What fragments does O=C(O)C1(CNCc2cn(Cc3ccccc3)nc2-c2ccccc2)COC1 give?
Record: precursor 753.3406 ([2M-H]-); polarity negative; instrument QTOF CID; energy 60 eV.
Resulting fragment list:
130.063 38
130.068 39
224.083 207
233.109 400
316.146 239
346.155 39
376.167 999
CCS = 274.2
